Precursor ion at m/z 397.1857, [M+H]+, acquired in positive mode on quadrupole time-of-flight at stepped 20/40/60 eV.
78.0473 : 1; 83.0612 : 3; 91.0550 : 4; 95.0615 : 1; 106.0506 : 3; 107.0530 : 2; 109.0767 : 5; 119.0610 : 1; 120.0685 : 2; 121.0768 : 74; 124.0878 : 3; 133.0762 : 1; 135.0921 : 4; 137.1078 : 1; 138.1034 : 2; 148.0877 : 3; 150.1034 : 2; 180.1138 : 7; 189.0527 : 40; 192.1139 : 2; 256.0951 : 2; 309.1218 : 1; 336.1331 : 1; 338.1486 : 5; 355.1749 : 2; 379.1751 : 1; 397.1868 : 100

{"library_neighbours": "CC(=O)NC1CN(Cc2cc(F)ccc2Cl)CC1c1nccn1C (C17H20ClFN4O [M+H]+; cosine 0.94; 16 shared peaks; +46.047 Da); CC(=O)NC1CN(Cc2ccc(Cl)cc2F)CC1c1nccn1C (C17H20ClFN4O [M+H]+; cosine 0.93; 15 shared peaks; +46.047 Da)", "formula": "C19H23F3N4O2", "fragments": "338.1486 C17H19F3N3O+; 189.0527 C9H8F3O+; 135.0921 C8H11N2+; 106.0506 C6H6N2+; 83.0612 C4H7N2+", "name": "N-[(3S,4R)-4-(1-methyl-1H-imidazol-2-yl)-1-{[3-(2,2,2-trifluoroethoxy)phenyl]methyl}pyrrolidin-3-yl]acetamide", "smiles": "CC(=O)NC1CN(Cc2cccc(OCC(F)(F)F)c2)CC1c1nccn1C"}
